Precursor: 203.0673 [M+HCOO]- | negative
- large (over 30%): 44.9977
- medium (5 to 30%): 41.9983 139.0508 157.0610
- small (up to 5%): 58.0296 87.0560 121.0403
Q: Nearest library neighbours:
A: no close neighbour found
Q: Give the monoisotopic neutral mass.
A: 158.0691
Q: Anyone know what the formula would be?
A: C6H10N2O3
Q: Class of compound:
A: Carboxylic acids and derivatives / Amino acids, peptides, and analogues
Q: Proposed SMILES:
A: NC(=O)CN1CC(O)CC1=O
Q: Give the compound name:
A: oxiracetam
Q: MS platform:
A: Orbitrap ID-X, MSn scans merged into one pseudo-MS2
Q: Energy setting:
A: merged NCE 15/20/40/60
